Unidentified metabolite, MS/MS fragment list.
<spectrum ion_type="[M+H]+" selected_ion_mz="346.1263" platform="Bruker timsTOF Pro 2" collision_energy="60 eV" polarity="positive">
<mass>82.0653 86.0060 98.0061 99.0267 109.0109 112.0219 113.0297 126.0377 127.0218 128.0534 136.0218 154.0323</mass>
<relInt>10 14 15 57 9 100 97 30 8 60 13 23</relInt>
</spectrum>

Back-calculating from [M+H]+, 346.1263 - 1.0073 yields a neutral mass of 345.1190 Da.
Mass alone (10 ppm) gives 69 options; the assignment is C14H23N3O3S2, error +2.7 ppm, RDBE 5.
Here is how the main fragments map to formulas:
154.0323 C7H8NOS+, loss of C7H16N2O2S
128.0534 C6H10NS+, loss of C8H14N2O3S
126.0377 C6H8NS+, loss of C8H16N2O3S
113.0297 C5H7NS+, loss of C9H17N2O3S
112.0219 C5H6NS+, loss of C9H18N2O3S
98.0061 C4H4NS+, loss of C10H20N2O3S
86.0060 C3H4NS+, loss of C11H20N2O3S
Pieces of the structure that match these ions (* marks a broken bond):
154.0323 *C(=O)c1scnc1C(C)C
128.0534 *c1scnc1C(C)C
126.0377 *c1scnc1C(C)C
86.0060 *c1ncsc1*
This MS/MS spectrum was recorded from CC(C)c1ncsc1C(=O)NC1CCCC1CNS(C)(=O)=O, which has the formula C14H23N3O3S2.
